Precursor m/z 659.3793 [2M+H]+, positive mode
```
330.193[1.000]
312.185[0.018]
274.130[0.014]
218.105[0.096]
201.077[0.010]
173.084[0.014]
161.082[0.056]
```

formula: C17H23N5O2
smiles: CC(C(=O)NCC(=O)Nc1ccc(-n2cncn2)cc1)C(C)(C)C
instrument: Bruker timsTOF Pro 2
collision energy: 60 eV
ccs: 260.4
